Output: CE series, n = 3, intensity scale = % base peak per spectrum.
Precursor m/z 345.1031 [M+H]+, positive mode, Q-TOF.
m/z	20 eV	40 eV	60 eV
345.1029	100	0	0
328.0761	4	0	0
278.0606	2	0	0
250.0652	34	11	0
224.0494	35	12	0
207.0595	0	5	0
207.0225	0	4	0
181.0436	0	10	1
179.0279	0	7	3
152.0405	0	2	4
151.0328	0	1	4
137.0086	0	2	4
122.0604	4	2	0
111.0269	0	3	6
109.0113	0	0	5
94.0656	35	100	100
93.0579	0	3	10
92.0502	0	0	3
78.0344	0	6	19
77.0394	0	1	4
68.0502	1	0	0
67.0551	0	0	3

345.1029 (C16H17N4O3S+) rules the low-energy spectrum, and 94.0656 (C6H8N+) rules the high-energy one.
Predicted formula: C16H16N4O3S. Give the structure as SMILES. Cc1oc(C(N)=O)cc1-c1csc(NC(=O)C(C)n2cccc2)n1. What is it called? 5-methyl-4-{2-[2-(1H-pyrrol-1-yl)propanamido]-1,3-thiazol-4-yl}furan-2-carboxamide.
